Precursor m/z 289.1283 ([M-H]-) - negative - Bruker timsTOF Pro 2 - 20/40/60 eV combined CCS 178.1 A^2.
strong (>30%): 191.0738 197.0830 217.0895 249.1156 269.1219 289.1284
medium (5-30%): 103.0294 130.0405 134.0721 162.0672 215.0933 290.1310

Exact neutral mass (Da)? 290.1354. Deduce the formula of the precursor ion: C12H16F3N4O-. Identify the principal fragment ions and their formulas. 269.1219 C12H15F2N4O-; 249.1156 C12H14FN4O-; 217.0895 C11H10FN4-; 191.0738 C9H8FN4-; 162.0672 C8H8N3O-; 134.0721 C7H8N3-; 130.0405 C7H4N3-; 103.0294 C6H3N2-. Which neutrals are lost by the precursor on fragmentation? FH (hydrogen fluoride) to 269.1219. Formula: C12H17F3N4O. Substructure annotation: methoxy; tertiary amine; pyrrolidine; trifluoromethyl. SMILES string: COC1CC(c2nc(C3CC3)n[nH]2)N(CC(F)(F)F)C1.
